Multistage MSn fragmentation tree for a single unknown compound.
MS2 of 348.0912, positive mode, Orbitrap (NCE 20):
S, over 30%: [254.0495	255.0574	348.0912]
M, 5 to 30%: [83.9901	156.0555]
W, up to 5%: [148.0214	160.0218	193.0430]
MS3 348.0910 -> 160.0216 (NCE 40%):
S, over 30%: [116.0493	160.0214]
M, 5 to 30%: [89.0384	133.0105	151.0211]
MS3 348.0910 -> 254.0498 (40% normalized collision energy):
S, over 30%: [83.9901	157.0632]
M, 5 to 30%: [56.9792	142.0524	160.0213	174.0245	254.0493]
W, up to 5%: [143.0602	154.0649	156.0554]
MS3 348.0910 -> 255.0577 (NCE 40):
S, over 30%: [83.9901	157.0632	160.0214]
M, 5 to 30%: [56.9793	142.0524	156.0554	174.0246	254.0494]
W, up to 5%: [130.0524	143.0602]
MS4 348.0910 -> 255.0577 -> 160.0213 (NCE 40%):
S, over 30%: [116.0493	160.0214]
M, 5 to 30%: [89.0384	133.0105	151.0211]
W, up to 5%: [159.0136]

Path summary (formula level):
C18H14N5OS+ -(C6H6O)-> C12H8N5S+
Which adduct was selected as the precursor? [M+H]+
Best-fit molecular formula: C18H13N5OS
Best-matching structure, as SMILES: c1ccc(OCc2nnc3sc(-c4cc5ccccc5[nH]4)nn23)cc1
